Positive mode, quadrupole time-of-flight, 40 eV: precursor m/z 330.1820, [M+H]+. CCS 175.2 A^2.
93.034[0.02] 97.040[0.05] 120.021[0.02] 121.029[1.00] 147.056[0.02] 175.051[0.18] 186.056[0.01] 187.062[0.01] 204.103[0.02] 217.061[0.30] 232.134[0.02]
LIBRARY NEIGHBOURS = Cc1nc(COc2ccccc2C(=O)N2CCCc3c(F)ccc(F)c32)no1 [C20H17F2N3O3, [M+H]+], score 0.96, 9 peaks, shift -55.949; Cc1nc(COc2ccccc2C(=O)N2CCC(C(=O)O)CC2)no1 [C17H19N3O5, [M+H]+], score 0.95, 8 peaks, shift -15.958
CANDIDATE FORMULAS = C9H25FN7O3P (+2.0 ppm), C18H23N3O3 (+2.4 ppm), C18H23F4N (-5.9 ppm), C13H21F2N7O (-8.6 ppm), C16H22F3N3O (+9.8 ppm); 36 CHNOPSFCl formulas within 10 ppm
FORMULA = C18H23N3O3
FRAGMENTS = 217.061 C11H9N2O3+, 175.051 C9H7N2O2+, 121.029 C7H5O2+
RDBE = 9
GROUPS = amide, benzene ring, piperidine
SMILES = CCC1CCCN(C(=O)c2ccccc2OCc2noc(C)n2)C1
